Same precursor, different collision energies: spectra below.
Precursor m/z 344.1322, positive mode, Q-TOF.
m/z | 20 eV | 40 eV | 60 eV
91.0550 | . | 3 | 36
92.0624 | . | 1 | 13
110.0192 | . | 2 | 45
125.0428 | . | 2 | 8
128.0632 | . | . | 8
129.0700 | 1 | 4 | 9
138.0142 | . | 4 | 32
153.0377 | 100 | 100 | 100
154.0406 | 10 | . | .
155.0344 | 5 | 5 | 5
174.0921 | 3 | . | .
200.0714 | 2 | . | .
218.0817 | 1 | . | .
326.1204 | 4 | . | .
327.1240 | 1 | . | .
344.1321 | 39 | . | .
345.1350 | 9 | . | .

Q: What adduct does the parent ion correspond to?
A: [M+H]+
Q: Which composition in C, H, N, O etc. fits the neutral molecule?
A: C19H21NO3S
Q: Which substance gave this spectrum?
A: rac-(3R,4R)-1-(5-ethyl-4-methylthiophene-2-carbonyl)-4-phenylpyrrolidine-3-carboxylic acid
Q: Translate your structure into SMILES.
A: CCc1sc(C(=O)N2CC(C(=O)O)C(c3ccccc3)C2)cc1C
